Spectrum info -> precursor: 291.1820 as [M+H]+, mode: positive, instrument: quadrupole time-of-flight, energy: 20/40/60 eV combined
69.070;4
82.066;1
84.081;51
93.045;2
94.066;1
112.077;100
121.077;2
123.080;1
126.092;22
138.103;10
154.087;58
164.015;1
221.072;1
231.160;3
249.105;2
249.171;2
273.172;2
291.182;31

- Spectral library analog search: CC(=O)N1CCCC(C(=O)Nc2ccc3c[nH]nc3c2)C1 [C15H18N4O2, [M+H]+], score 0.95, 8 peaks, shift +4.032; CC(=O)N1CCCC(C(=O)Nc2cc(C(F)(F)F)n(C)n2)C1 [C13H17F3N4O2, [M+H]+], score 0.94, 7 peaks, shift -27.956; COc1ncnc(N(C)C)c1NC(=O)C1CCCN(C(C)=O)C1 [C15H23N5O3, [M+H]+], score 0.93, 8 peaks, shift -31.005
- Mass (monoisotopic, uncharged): 290.1743
- Which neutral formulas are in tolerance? C15H22N4O2 (+1.5 ppm), C12H23FN4O3 (-2.4 ppm), C10H23ClN8 (+4.5 ppm); 11 CHNOPSFCl formulas within 10 ppm
- Formula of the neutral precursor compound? C15H22N4O2
- Give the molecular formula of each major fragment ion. 154.087 C8H12NO2+, 138.103 C7H12N3+, 126.092 C7H12NO+, 112.077 C6H10NO+, 84.081 C5H10N+, 69.070 C5H9+
- Loss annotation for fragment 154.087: C7H11N3
- Signature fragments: 84.081 = tetrahydropyridinium (piperidine type)
- What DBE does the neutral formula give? 7
- Structure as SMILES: CC(=O)N1CCCC(C(=O)Nc2nccnc2C(C)C)C1
- State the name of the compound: 1-acetyl-N-[3-(propan-2-yl)pyrazin-2-yl]piperidine-3-carboxamide
